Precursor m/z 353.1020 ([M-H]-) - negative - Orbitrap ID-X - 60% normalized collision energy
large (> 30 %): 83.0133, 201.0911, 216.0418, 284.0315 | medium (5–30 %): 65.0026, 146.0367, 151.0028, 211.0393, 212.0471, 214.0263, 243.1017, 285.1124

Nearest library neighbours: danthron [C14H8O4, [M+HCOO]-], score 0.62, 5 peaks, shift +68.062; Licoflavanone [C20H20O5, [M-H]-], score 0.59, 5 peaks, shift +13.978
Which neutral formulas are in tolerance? C14H11FN10O (-2.4 ppm), C20H18O6 (-3.0 ppm), C10H19ClF4N4O3 (+3.1 ppm), C10H22ClF3N4O2S (-3.2 ppm), C11H20FN4O6P (-3.3 ppm); 49 CHNOPSFCl formulas within 5 ppm
Suggest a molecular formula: C20H18O6
Biosynthetic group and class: Shikimates and Phenylpropanoids / Isoflavonoids
What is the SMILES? CC(C)=CCc1c(O)ccc(-c2coc3cc(O)cc(O)c3c2=O)c1O
Best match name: Licoisoflavone A
source_family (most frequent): Fabaceae
